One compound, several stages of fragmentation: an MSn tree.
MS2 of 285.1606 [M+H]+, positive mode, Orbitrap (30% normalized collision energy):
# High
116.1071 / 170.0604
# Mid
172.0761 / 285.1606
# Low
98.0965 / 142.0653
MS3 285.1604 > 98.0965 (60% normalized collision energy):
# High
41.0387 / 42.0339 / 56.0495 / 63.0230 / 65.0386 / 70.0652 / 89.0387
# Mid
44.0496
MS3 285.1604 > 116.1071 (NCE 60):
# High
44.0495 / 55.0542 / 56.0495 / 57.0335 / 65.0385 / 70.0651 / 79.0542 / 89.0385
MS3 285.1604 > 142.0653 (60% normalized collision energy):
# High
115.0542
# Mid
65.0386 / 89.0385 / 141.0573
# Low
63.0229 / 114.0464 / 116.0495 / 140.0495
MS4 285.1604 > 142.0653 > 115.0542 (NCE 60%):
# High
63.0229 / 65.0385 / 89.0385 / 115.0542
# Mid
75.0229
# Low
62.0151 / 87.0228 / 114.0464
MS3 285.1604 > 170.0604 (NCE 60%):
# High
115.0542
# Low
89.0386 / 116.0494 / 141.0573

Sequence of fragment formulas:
C17H21N2O2+ -(C11H9NO2)-> C6H12N+
C17H21N2O2+ -(C11H7NO)-> C6H14NO+
C17H21N2O2+ -(C7H13NO2)-> C10H8N+ -(CHN)-> C9H7+
C17H21N2O2+ -(C6H13NO)-> C11H8NO+
- Anyone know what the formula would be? C17H20N2O2
- Structure, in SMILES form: Cc1c(C(=O)N2CCCCC2CO)cnc2ccccc12
